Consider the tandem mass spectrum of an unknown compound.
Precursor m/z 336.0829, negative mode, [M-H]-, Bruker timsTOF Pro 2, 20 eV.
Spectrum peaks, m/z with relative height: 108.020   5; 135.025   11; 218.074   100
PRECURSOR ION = C15H15FN3O3S-
FORMULA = C15H16FN3O3S
SMILES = c1ccc(CC(=O)Nc2ccnn2C2CCS(=O)(=O)C2)cc1F
